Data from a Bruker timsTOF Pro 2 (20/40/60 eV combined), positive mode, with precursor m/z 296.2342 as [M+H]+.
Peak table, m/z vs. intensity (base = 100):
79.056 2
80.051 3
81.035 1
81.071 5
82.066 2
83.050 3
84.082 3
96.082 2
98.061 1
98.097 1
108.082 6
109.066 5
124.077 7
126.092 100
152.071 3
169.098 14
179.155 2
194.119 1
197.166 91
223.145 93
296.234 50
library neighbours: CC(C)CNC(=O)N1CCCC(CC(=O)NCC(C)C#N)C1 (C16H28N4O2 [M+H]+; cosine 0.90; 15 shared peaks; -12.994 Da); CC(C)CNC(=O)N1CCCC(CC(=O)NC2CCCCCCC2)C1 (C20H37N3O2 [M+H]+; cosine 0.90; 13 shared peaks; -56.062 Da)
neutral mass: 295.2260
candidate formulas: C13H30FN3O3 (-0.7 ppm), C9H29N9S (+0.9 ppm), C16H29N3O2 (+3.2 ppm), C11H30ClN7 (+6.1 ppm); 6 CHNOPSFCl formulas within 10 ppm
formula: C16H29N3O2
fragments: 223.145 C12H19N2O2+, 197.166 C11H21N2O+, 126.092 C7H12NO+
groups: amide; urea; piperidine
smiles: CC(C)CNC(=O)N1CCCC(CC(=O)NCC2CC2)C1
